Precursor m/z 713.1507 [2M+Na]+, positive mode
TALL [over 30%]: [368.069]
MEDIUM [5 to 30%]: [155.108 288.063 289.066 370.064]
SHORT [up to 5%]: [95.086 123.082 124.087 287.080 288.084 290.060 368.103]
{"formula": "C15H20ClNO4S", "smiles": "COC(=O)C1(NS(=O)(=O)c2cccc(Cl)c2)CCCCCC1", "instrument": "Bruker timsTOF Pro 2", "collision_energy": "60 eV", "ccs": "256.4"}
